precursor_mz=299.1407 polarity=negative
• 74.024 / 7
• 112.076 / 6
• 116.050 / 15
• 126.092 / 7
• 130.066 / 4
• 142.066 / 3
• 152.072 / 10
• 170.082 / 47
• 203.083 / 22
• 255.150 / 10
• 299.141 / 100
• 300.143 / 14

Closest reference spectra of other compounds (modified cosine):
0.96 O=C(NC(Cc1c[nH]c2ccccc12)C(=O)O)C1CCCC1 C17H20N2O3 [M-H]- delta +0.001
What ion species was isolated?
[M-H]-
Computed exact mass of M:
300.1474
Candidate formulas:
C10H26ClN4O2P (-0.7 ppm), C17H20N2O3 (+1.9 ppm), C15H22F2N2S (+2.7 ppm), C15H25O4P (-3.6 ppm), C14H24ClF3O (+4.0 ppm); 32 CHNOPSFCl formulas within 10 ppm
Q: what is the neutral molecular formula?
C17H20N2O3
Label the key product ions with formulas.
255.150 C16H19N2O-; 203.083 C11H11N2O2-; 170.082 C8H12NO3-; 152.072 C8H10NO2-; 116.050 C8H6N-
Losses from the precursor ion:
CO2 (carbon dioxide) to 255.150
Structure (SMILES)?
CC(C(=O)NC(Cc1c[nH]c2ccccc12)C(=O)O)C1CC1
Instrument:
Bruker timsTOF Pro 2
Collision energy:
stepped 20/40/60 eV
Collision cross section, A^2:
173.6
